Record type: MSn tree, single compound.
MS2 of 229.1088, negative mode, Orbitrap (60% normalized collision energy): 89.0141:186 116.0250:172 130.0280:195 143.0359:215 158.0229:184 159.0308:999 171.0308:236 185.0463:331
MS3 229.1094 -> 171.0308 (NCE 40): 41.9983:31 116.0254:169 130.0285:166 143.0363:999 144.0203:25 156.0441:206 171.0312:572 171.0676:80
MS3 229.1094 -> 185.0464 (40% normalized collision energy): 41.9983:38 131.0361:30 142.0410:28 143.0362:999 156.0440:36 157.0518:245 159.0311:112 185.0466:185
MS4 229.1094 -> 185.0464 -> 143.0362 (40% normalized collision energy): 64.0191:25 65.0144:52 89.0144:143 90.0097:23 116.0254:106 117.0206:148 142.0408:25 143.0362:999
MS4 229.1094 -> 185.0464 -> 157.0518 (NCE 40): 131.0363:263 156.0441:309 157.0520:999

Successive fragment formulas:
C12H13N4O- -(C4H10)-> C8H3N4O-
C12H13N4O- -(C3H8)-> C9H5N4O- -(C2H2O)-> C7H3N4-
C12H13N4O- -(C3H8)-> C9H5N4O- -(CO)-> C8H5N4-
adduct: [M-H]-
formula: C12H14N4O
class: Organoheterocyclic compounds / Imidazopyrazines
name: Tirasemtiv
smiles: C#Cc1cnc2[nH]c(=O)n(C(CC)CC)c2n1
